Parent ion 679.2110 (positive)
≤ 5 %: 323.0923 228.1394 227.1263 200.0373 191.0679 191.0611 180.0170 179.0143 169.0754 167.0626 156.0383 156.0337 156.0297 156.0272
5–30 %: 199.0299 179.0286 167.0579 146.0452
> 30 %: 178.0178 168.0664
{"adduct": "[2M+Na]+", "formula": "C15H16N6OS", "precursor_ion": "C30H32N12NaO2S2+", "smiles": "c1(C2CC2)nnc(CSc2nnnn2-c2cc(C)ccc2C)o1", "instrument": "Bruker timsTOF Pro 2", "collision_energy": "60 eV", "ccs": "258.7"}
